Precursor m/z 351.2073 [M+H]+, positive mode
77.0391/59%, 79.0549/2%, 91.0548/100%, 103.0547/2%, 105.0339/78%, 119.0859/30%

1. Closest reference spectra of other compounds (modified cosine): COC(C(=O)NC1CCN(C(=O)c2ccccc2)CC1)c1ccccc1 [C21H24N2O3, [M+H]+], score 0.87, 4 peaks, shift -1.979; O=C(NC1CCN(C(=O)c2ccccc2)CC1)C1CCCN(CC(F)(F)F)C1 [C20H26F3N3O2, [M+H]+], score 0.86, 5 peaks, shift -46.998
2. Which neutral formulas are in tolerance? C16H32Cl2N4 (-1.1 ppm), C22H26N2O2 (+1.7 ppm), C12H24F2N8O2 (+2.8 ppm), C19H30ClF3 (+3.5 ppm), C20H25F3N2 (+8.7 ppm); 35 CHNOPSFCl formulas within 10 ppm
3. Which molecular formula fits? C22H26N2O2
4. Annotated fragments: 119.0859 C9H11+; 105.0339 C7H5O+; 77.0391 C6H5+
5. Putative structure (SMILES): CC(C)(C(=O)NC1CCN(C(=O)c2ccccc2)CC1)c1ccccc1
6. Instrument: Bruker timsTOF Pro 2
7. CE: 60 eV
8. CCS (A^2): 187.7
